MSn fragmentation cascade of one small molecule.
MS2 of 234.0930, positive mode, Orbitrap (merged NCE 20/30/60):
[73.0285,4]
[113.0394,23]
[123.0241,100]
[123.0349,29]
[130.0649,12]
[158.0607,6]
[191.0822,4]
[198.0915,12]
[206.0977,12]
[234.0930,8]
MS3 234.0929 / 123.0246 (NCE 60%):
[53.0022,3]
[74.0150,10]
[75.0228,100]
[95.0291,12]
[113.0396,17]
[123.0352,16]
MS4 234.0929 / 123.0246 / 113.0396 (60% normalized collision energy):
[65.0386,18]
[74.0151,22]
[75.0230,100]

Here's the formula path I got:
C13H13FNO2+, minus C6H9NO gives C7H4FO+
- Which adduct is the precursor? [M+H-H2O]+
- Neutral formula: C13H14FNO3
- Can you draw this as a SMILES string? O=C(O)C1CCCN(C(=O)c2ccc(F)cc2)C1
- Record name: 1-(4-fluorobenzoyl)piperidine-3-carboxylic Acid
